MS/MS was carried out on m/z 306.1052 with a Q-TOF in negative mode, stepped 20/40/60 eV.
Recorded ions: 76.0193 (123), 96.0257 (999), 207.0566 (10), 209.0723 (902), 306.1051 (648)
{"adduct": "[M-H]-", "formula": "C18H14FN3O", "smiles": "c1cc(C(=O)Nc2ccc(Cc3ccncc3)cc2)c(F)cn1"}
